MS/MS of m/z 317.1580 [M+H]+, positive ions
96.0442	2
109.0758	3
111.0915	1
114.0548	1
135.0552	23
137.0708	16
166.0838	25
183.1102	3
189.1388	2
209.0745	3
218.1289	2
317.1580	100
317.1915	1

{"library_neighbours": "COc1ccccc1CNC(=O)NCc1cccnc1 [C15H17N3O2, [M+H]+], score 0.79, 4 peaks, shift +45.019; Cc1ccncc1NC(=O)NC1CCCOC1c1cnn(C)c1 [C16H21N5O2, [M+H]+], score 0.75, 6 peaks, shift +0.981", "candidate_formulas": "C14H19F3N4O (-1.2 ppm), C9H25FN6OS2 (-2.5 ppm), C13H23F3O5 (+3.1 ppm), C19H24O2S (+3.2 ppm), C13H26F2O4S (-4.0 ppm); 21 CHNOPSFCl formulas within 5 ppm", "formula": "C14H19F3N4O", "fragments": "166.0838 C7H11F3N+, 137.0708 C7H9N2O+, 135.0552 C7H7N2O+", "smiles": "Cc1ncc(C(=O)NC2CCCN(CC(F)(F)F)C2)c(C)n1", "instrument": "Orbitrap ID-X", "collision_energy": "NCE 20"}
